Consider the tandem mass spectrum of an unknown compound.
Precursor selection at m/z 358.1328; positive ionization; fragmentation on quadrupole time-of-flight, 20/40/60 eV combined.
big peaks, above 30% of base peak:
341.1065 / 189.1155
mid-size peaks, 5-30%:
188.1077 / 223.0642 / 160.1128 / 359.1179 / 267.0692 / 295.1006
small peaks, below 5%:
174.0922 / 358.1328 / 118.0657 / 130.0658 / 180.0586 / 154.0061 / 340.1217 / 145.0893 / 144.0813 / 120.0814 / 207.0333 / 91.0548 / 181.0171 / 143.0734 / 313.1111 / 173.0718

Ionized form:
[M+H]+
Chemical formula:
C19H20ClN3O2
What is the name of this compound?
2-chloro-5-{[1-(2-methylphenyl)-2-oxopiperidin-3-yl]amino}benzamide
Propose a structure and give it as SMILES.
O=C(N)c1cc(NC2CCCN(c3ccccc3C)C2=O)ccc1Cl
